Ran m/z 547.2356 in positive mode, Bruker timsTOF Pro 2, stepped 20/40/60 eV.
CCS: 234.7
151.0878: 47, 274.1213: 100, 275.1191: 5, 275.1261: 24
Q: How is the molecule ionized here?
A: [2M+H]+
Q: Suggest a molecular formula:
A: C11H19N3O3S
Q: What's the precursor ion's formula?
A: C22H39N6O6S2+
Q: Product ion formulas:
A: 274.1213 C11H20N3O3S+; 151.0878 C8H11N2O+
Q: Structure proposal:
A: c1(CC(C)C)cc(C(=O)NCCS(C)(=O)=O)[nH]n1
Q: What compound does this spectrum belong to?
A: N-(2-methanesulfonylethyl)-3-(2-methylpropyl)-1H-pyrazole-5-carboxamide
